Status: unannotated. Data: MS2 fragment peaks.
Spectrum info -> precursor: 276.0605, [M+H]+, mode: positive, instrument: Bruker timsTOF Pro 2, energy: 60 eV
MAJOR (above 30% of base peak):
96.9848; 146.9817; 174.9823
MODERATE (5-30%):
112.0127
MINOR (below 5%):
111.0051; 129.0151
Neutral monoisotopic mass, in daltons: 275.0525. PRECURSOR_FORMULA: C12H13ClF2NO2+. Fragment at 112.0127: C6H2F2+. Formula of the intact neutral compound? C12H12ClF2NO2. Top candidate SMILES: O=C(NCC1CCCO1)c1cc(F)c(F)cc1Cl. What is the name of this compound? 2-chloro-4,5-difluoro-N-[(oxolan-2-yl)methyl]benzamide.
